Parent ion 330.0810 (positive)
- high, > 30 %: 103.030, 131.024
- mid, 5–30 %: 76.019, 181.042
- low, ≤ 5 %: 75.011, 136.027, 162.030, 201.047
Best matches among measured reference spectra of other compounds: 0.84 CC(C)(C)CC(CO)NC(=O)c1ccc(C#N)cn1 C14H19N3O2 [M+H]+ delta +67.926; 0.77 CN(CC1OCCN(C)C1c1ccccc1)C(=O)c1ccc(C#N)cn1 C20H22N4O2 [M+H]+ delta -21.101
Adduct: [M+H]+
How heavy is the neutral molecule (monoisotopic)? 329.0724
Molecular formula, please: C15H9F2N5O2
SMILES: N#Cc1cc(-c2nc(-c3cccnc3OCC(F)F)no2)ccn1
Instrument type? Bruker timsTOF Pro 2
CE: 40 eV
